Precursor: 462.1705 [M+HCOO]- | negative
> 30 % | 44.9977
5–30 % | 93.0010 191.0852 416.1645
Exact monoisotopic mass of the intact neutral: 417.1722
Which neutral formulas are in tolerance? C21H27N3O4S (+0.2 ppm), C11H25F2N9O4S (+1.1 ppm), C19H29FNO6P (+1.5 ppm), C22H28NO5P (+4.3 ppm); 65 CHNOPSFCl formulas within 5 ppm
Suggest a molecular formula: C21H27N3O4S
Product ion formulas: 416.1645 C21H26N3O4S-; 191.0852 C7H15N2O2S-; 93.0010 C2H5O2S-
Connectivity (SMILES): CCS(=O)(=O)N1CCC(NC(=O)NCc2cccc(Oc3ccccc3)c2)CC1
Instrument: Orbitrap ID-X
CE: stepped or merged NCE 20/30/60
